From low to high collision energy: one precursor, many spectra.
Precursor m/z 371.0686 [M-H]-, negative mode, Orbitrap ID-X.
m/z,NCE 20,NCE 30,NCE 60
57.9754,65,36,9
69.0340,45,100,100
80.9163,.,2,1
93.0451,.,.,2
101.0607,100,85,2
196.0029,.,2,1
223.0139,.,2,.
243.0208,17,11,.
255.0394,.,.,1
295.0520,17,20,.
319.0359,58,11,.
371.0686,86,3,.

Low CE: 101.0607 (C5H9O2-) most intense. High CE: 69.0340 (C4H5O-) most intense.
{"fragments": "319.0359 C15H9F2N2O2S-; 295.0520 C14H10F3N2S-; 243.0208 C10H6F3N2S-; 101.0607 C5H9O2-; 69.0340 C4H5O-", "formula": "C16H15F3N2O3S", "smiles": "CCC(C(=O)Nc1nc(-c2c(F)cc(F)cc2F)c(C)s1)C(=O)OC"}
